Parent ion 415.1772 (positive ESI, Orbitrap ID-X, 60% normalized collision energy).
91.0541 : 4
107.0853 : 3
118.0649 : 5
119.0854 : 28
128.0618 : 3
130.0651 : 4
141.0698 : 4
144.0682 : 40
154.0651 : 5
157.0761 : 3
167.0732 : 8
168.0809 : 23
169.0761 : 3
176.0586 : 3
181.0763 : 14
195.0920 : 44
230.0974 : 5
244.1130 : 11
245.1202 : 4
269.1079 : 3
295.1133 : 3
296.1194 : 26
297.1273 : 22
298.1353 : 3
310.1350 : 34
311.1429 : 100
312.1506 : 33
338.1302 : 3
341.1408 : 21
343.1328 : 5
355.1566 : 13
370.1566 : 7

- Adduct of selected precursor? [M+H]+
- Possible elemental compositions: C19H25F3N4OS (-0.5 ppm), C17H27F4N2O3P (+0.9 ppm), C24H22N4O3 (+1.8 ppm), C12H22F4N10S (+3.3 ppm), C14H20F6N8 (-3.8 ppm); 76 CHNOPSFCl formulas within 5 ppm
- Neutral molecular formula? C24H22N4O3
- Formula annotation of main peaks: 310.1350 C21H16N3+; 195.0920 C13H11N2+; 144.0682 C9H8N2+
- Inferred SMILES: Cc1cc(C(N)=O)ccc1-n1c(CCC(=O)O)ccc1-c1ccc(-n2ccnc2)cc1
